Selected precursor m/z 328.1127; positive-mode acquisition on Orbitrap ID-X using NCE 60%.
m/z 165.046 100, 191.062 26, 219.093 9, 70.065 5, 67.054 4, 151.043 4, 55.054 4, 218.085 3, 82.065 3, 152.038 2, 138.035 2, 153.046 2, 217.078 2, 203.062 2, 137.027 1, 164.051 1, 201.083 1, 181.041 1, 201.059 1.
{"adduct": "[M+H]+", "neutral_mass": "327.1053", "candidate_formulas": "C14H18FN3O3S (+0.4 ppm), C15H22NO3PS (-1.2 ppm), C14H16ClF2N5 (-2.5 ppm), C8H19FN7O2PS (+3.6 ppm); 26 CHNOPSFCl formulas within 5 ppm", "formula": "C14H18FN3O3S", "fragments": "219.093 C12H12FN2O+; 191.062 C10H8FN2O+; 165.046 C8H6FN2O+", "smiles": "c1cc(F)cc2oc(N3CCC(N(C)S(C)(=O)=O)CC3)nc12"}
